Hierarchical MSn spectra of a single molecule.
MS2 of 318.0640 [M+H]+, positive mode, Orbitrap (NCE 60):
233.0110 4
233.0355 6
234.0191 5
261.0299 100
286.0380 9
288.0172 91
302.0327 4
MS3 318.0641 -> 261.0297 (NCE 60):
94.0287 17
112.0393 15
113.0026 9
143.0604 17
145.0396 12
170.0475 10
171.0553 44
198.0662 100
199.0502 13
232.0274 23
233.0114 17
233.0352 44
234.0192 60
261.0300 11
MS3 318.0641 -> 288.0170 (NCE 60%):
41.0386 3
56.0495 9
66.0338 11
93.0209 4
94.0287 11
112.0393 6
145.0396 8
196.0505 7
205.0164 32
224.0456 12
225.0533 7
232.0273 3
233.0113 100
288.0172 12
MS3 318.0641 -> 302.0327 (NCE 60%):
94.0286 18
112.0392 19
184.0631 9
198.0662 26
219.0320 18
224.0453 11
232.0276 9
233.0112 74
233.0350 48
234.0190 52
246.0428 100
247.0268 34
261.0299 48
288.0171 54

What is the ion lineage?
C15H13ClN3O3+ -(C2H6)-> C13H7ClN3O3+
C15H13ClN3O3+ -(CH4)-> C14H9ClN3O3+
Neutral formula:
C15H12ClN3O3
Any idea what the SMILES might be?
COc1c(Cl)cc(-c2nc3ncccc3o2)cc1NC(C)=O
